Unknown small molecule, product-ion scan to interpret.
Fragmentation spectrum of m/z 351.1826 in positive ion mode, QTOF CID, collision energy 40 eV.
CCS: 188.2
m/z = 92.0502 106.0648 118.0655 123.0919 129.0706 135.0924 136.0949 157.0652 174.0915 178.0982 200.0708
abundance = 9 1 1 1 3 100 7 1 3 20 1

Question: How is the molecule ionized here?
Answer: [M+H]+
Question: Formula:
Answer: C20H22N4O2
Question: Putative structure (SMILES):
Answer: COc1ccc(CNCC2CC(=O)N(C)C2c2ccncc2)cc1C#N
